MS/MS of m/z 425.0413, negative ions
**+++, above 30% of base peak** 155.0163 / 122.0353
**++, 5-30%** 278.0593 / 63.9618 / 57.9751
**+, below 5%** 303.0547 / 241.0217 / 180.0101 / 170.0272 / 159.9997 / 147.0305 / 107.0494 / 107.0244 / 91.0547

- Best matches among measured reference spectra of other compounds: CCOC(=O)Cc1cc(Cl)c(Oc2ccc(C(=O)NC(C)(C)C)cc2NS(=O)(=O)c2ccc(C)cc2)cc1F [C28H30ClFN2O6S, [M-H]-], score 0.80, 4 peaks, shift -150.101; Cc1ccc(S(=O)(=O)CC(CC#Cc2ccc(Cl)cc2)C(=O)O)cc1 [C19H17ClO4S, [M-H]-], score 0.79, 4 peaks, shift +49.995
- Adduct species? [M-H]-
- Formula: C16H18N4O4S3
- Hydrogen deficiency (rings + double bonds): 10
- What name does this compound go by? N-[5-(ETHYLSULFANYL)-1,3,4-THIADIAZOL-2-YL]-1-(4-METHYLBENZENESULFONYL)-5-OXOPYRROLIDINE-2-CARBOXAMIDE
- Structure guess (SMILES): CCSc1nnc(NC(=O)C2CCC(=O)N2S(=O)(=O)c2ccc(C)cc2)s1
- Which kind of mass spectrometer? Orbitrap ID-X
- Energy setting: NCE 60%
